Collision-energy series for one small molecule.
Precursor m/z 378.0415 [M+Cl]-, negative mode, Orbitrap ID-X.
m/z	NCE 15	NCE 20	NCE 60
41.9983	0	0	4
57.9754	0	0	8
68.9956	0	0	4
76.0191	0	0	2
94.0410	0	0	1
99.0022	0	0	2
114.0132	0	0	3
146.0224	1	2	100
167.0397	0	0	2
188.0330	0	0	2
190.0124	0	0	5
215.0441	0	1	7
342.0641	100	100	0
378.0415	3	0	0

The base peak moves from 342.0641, C13H11F3N5OS-, at the lowest energy to 146.0224, C6H3F3N-, at the highest.
1. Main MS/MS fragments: 342.0641 C13H11F3N5OS-, 146.0224 C6H3F3N-
2. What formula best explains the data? C13H12F3N5OS
3. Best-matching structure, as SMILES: c1cc(C(F)(F)F)ncc1C(=O)NC1CN(c2nnc(C)s2)C1
